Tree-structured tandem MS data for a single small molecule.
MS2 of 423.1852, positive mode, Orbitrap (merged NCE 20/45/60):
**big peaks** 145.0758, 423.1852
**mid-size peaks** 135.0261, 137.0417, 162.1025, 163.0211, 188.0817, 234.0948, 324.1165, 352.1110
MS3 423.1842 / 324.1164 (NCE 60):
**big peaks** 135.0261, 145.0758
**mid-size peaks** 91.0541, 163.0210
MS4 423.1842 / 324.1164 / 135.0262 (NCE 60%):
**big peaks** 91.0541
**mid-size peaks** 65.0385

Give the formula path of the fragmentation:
C23H27N4O2S+, minus C5H9NO gives C18H18N3OS+, minus C10H11N3O gives C8H7S+
In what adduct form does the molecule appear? [M+H]+
MolecularFormula: C23H26N4O2S
Please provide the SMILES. Cn1c(CNC(=O)C2CCc3sc(C(=O)N4CCCC4)cc3C2)nc2ccccc21
